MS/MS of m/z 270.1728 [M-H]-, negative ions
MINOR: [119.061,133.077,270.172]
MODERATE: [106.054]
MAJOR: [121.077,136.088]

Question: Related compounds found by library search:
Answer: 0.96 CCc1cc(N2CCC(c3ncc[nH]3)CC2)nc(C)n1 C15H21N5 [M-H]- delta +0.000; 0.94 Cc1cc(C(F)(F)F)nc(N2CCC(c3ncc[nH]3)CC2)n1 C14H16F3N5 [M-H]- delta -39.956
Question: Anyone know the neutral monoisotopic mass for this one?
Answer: 271.1797
Question: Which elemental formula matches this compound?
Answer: C15H21N5
Question: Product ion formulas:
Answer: 136.088 C7H10N3-; 121.077 C7H9N2-; 106.054 C6H6N2-
Question: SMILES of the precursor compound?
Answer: CC(C)c1nccc(N2CCC(c3ncc[nH]3)CC2)n1
Question: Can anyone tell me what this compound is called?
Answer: 4-[4-(1H-imidazol-2-yl)piperidin-1-yl]-2-(propan-2-yl)pyrimidine
Question: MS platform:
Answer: Bruker timsTOF Pro 2
Question: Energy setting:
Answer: 40 eV
Question: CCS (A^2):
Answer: 171.8
